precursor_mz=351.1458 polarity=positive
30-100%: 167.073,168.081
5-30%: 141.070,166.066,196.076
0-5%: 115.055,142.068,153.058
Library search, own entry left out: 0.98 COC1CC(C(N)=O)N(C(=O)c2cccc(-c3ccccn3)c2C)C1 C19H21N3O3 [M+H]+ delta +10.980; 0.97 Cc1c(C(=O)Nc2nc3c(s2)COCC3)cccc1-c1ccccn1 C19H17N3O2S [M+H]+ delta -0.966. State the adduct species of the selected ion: [M+H]+. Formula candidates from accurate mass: C19H18N4O3 (+1.8 ppm), C16H25ClF2N2S (-2.8 ppm), C14H27ClN4S2 (+5.6 ppm), C12H25ClF2N2O5 (-9.9 ppm); 75 CHNOPSFCl formulas within 10 ppm. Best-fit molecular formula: C19H18N4O3. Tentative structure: Cc1c(C(=O)N2CCOC(c3ncon3)C2)cccc1-c1ccccn1. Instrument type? Bruker timsTOF Pro 2. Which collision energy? 60 eV. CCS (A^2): 174.7.
